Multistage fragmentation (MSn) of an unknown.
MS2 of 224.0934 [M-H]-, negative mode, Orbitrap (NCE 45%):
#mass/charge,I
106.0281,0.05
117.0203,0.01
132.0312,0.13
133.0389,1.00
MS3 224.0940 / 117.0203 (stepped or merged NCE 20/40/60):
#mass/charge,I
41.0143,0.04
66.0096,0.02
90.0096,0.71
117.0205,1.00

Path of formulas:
C12H10N5-, minus C7H9N gives C5HN4-
Formula	C12H11N5
Class	Purines and purine derivatives
Smiles	c1ccc(CNc2ncnc3nc[nH]c23)cc1
Name	6-Benzylaminopurine
